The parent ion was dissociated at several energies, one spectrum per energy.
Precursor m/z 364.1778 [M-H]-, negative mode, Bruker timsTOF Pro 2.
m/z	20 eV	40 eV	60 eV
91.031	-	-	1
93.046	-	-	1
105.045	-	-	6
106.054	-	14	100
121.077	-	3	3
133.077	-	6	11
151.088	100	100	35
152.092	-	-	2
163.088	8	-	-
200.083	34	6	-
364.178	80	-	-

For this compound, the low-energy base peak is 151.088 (C8H11N2O-) and the high-energy base peak is 106.054 (C6H6N2-).
- Fragment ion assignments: 200.083 C11H10N3O-; 151.088 C8H11N2O-; 133.077 C8H9N2-; 106.054 C6H6N2-
- Molecular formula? C20H23N5O2
- Annotation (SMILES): O=C(NCC1CCCOC1c1cn[nH]c1)c1cccc(Cn2ccnc2)c1
